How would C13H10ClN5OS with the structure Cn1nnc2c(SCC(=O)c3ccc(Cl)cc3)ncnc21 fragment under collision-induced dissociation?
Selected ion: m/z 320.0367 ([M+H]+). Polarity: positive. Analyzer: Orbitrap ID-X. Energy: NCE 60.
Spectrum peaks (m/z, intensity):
138.994 , 100
139.005 , 54
129.010 , 27
139.019 , 22
112.009 , 6
111.000 , 5
125.015 , 5
124.050 , 4
